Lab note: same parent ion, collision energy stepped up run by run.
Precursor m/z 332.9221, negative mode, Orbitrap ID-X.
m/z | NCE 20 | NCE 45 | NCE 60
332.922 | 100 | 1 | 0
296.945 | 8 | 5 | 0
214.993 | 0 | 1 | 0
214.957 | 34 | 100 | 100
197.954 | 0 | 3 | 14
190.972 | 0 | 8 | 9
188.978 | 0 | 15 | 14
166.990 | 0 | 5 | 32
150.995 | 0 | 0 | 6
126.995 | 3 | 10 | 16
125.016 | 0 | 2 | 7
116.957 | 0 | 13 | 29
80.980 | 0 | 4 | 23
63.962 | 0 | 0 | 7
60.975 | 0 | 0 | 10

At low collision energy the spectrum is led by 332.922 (C12H7Cl2O3S2-); at high energy, 214.957 (C8H4ClO3S-) takes over.
- Give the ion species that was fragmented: [M-H]-
- Give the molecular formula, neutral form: C12H8Cl2O3S2
- Identify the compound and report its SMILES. O=C(CS(=O)(=O)c1ccc(Cl)cc1)c1ccc(Cl)s1
